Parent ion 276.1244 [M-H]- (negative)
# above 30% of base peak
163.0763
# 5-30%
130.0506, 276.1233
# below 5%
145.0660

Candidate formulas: C15H19NO4 (+1.0 ppm), C8H19N7O2S (-1.5 ppm), C13H21F2NOS (+1.7 ppm), C16H20FNS (+5.9 ppm), C13H24FNS2 (-6.3 ppm); 15 CHNOPSFCl formulas within 10 ppm. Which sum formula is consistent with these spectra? C15H19NO4. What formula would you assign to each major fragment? 130.0506 C5H8NO3-. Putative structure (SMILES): c1cccc(CCCC(=O)N2CCOCC2C(=O)O)c1. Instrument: Bruker timsTOF Pro 2. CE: 20 eV. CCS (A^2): 251.7.
